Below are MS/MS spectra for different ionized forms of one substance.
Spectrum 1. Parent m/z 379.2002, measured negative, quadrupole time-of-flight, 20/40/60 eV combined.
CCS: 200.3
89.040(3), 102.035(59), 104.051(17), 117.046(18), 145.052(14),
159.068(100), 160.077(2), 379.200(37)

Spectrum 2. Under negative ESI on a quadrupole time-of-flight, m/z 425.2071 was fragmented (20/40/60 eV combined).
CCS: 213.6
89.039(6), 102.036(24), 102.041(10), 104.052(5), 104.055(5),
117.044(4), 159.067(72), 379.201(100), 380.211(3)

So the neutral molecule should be 380.2075 from 379.2002 as [M-H]-, 380.2089 from 425.2071 as [M+HCOO]-.
Formula: C19H24N8O
Fragments: from the [M-H]- precursor, 159.068 C8H7N4-; 145.052 C7H5N4-; 117.046 C7H5N2-
Smiles: Cc1cc(N2CCCC(NC(=O)Cn3nnc(-c4ccccc4)n3)C2)n(C)n1
